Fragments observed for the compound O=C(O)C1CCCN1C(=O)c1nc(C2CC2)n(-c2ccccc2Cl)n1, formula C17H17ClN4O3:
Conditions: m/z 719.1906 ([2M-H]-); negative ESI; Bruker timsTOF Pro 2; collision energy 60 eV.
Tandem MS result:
abundant [30-100%]: 279.1247 [C16H15N4O-]
less abundant [5-30%]: 218.0485 [C11H9ClN3-] 277.1090 [C16H13N4O-]
low abundance [0-5%]: 203.0941 [C10H11N4O-]
